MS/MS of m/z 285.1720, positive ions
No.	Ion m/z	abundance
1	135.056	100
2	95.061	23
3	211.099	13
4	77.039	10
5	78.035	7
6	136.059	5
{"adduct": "[M+H]+", "formula": "C16H20N4O", "rdbe": "9", "smiles": "CC(C)(C)n1nc(C(=O)Nc2ccccn2)cc1C1CC1", "instrument": "Bruker timsTOF Pro 2", "collision_energy": "40 eV"}
